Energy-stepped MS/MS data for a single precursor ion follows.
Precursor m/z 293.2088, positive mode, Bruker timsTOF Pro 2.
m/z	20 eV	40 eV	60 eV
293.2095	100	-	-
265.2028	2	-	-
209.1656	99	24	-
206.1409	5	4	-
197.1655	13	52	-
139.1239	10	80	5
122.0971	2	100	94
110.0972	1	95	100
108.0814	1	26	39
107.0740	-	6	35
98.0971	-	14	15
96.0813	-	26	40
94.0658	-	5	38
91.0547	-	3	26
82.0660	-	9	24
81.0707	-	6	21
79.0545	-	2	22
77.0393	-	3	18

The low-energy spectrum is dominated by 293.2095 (C14H25N6O+), the high-energy spectrum by 110.0972 (C7H12N+).
Question: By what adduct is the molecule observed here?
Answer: [M+H]+
Question: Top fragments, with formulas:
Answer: 209.1656 C12H21N2O+, 197.1655 C11H21N2O+, 139.1239 C8H15N2+, 122.0971 C8H12N+, 110.0972 C7H12N+, 108.0814 C7H10N+, 107.0740 C7H9N+, 98.0971 C6H12N+
Question: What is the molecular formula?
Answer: C14H24N6O
Question: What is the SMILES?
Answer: CC(C)C(=O)NC1CC12CCN(Cc1nnn(C)n1)CC2
